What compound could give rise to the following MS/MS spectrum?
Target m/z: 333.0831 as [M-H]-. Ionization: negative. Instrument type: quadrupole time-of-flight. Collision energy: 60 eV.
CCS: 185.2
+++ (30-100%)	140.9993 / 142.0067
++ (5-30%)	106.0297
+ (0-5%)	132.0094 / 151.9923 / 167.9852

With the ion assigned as [M-H]-, the free molecule has mass 333.0831 + 1.0073 = 334.0904.
Taking C14H17ClF2N2O3 from the 90 candidates at 10 ppm (+2.4 ppm error, RDBE 6).
Fragment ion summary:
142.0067 C6H5ClNO-, loss of C8H11F2NO2
106.0297 C6H4NO-, loss of C8H12ClF2NO2
Possible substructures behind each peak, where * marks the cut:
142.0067 *Nc1cc(Cl)ccc1O*
The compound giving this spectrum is 1-{5-chloro-2-[(oxolan-3-yl)methoxy]phenyl}-3-(2,2-difluoroethyl)urea, C14H17ClF2N2O3, SMILES O=C(NCC(F)F)Nc1cc(Cl)ccc1OCC1CCOC1.
